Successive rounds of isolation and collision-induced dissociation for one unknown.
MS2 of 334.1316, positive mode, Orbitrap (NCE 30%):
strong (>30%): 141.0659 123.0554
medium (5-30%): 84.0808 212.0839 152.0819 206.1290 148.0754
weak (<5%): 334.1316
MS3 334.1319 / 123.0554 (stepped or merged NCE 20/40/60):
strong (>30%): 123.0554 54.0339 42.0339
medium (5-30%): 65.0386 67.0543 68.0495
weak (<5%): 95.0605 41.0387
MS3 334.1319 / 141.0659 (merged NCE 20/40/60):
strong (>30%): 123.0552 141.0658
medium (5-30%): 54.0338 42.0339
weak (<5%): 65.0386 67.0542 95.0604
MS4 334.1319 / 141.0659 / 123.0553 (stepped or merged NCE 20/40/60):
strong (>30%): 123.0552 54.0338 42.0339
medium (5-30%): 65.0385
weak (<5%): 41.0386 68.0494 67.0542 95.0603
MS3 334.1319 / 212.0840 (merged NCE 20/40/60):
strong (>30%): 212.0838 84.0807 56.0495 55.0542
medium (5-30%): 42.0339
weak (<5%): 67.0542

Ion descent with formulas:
C17H21ClN3O2+, minus C11H14ClNO gives C6H7N2O+
C17H21ClN3O2+, minus C6H6N2O gives C11H15ClNO+
{"adduct": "[M+H]+", "formula": "C17H20ClN3O2", "smiles": "Cc1[nH]nc(C(=O)N2CCC(Oc3ccccc3Cl)CC2)c1C"}
